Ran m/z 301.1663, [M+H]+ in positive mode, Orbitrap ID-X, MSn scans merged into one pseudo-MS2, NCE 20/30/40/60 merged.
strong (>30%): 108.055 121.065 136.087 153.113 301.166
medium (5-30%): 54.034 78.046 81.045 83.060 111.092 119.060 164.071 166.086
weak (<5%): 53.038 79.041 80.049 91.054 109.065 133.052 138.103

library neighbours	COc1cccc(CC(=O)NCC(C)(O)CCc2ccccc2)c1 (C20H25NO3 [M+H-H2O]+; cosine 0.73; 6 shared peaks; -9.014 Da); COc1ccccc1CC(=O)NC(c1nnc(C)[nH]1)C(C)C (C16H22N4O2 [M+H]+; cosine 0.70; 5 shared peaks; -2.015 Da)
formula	C16H20N4O2
fragments	164.071 C9H10NO2+; 153.113 C7H13N4+; 136.087 C7H10N3+; 121.065 C8H9O+; 111.092 C6H11N2+; 108.055 C5H6N3+; 81.045 C4H5N2+; 78.046 C6H6+
smiles	CCn1ncc(C=NNC(=O)Cc2ccc(OC)cc2)c1C
